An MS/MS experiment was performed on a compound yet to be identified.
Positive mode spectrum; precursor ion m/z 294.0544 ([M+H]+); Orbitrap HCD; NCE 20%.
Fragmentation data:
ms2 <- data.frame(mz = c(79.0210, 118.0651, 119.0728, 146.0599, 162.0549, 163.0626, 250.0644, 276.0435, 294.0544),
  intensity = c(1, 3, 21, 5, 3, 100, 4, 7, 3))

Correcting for [M+H]+, the parent compound comes out at 294.0544 - 1.0073 = 293.0471 Da.
29 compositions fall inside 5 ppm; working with C12H11N3O4S (+0.3 ppm; RDBE 9).
Fragment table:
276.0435 C12H10N3O3S+, loss of water (H2O)
250.0644 C11H12N3O2S+, loss of carbon dioxide (CO2)
163.0626 C9H9NO2+, loss of C3H3N2O2S
146.0599 C9H8NO+, loss of C3H4N2O3S
119.0728 C8H9N+, loss of C4H3N2O4S
Explained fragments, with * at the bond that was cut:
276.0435 *C(=O)c1ccc2c(c1)CCN2S(=O)(=O)c1cnc[nH]1
250.0644 *c1ccc2c(c1)CCN2S(=O)(=O)c1cnc[nH]1
163.0626 *N1CCc2cc(C(=O)O)ccc21
146.0599 *C(=O)c1ccc2c(c1)CCN2*
Result: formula C12H11N3O4S, SMILES c1cc(C(=O)O)cc2c1N(S(=O)(=O)c1cnc[nH]1)CC2
